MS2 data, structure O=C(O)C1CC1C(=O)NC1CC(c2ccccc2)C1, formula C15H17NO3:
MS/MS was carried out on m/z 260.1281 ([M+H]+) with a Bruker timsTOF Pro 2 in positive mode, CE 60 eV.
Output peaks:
**LARGE (> 30 %)** 91.0569,128.0625
**MEDIUM (5–30 %)** 103.0548,115.0552
Ion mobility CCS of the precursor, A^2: 238.2
